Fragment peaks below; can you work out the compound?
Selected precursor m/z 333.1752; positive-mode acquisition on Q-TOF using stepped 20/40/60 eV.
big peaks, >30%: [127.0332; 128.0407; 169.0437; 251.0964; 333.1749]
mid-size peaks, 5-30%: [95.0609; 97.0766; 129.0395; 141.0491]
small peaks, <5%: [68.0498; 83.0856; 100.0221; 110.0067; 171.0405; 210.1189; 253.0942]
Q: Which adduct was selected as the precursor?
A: [M+H]+
Q: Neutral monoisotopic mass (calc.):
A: 332.1671
Q: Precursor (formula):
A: C17H25N4OS+
Q: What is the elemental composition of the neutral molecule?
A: C17H24N4OS
Q: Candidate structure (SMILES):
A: Cc1nc(SCc2nc(C3CC3)no2)n(C2CCCCC2)c1C
